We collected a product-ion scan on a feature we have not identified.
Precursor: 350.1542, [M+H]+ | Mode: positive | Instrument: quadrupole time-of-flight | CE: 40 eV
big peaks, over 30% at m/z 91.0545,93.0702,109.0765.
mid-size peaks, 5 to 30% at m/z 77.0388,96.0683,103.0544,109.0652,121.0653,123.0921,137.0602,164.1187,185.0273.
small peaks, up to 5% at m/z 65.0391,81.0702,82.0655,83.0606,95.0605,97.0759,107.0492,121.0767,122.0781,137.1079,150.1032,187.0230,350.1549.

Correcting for [M+H]+, the parent compound comes out at 350.1542 - 1.0073 = 349.1469 Da.
Accurate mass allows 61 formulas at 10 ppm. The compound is C17H23N3O3S (+2.6 ppm, 8 rings plus double bonds).
Assign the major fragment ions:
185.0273 C8H9O3S+, loss of C9H15N3
109.0765 C6H9N2+, loss of C11H15NO3S
93.0702 C7H9+, loss of C10H15N3O3S
91.0545 C7H7+, loss of C10H17N3O3S
77.0388 C6H5+, loss of C11H19N3O3S; phenyl
Bond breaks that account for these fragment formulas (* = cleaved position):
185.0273 *S(=O)(=O)c1cc(C)ccc1OC
93.0702 *c1ccc(C)cc1*
91.0545 *c1ccc(C)cc1*
Identity: 1-(2-methoxy-5-methylbenzenesulfonyl)-4-(1-methyl-1H-pyrazol-5-yl)piperidine, C17H23N3O3S, structure COc1ccc(C)cc1S(=O)(=O)N1CCC(c2ccnn2C)CC1.
